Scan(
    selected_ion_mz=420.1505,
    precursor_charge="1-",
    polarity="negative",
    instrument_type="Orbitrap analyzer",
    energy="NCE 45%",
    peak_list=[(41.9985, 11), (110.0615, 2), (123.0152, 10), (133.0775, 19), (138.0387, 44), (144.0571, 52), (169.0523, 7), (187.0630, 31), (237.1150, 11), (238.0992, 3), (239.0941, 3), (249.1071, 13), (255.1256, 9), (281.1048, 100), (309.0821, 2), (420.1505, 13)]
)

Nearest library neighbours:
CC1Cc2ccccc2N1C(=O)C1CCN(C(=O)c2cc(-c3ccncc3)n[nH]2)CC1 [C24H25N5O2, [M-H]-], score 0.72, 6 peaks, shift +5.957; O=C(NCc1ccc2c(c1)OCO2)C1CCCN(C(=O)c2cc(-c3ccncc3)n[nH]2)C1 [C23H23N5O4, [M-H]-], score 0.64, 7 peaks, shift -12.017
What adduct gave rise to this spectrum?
[M-H]-
Mass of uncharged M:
421.1572
Candidate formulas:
C18H26ClF2N3O4 (-0.5 ppm), C22H23N5O2S (+1.3 ppm), C13H23F4N5O6 (-1.6 ppm), C14H24F5N5O2S (+1.6 ppm), C20H28N3O3PS (-2.7 ppm); 79 CHNOPSFCl formulas within 5 ppm
So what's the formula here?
C22H23N5O2S
Assign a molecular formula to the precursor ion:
C22H22N5O2S-
Can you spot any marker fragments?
41.9985 = cyanate
Unsaturation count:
14
What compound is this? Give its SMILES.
CSc1cccc(NC(=O)C2CCN(C(=O)c3cc(-c4ccncc4)n[nH]3)CC2)c1
Name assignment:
N-[3-(METHYLSULFANYL)PHENYL]-1-[5-(PYRIDIN-4-YL)-1H-PYRAZOLE-3-CARBONYL]PIPERIDINE-4-CARBOXAMIDE
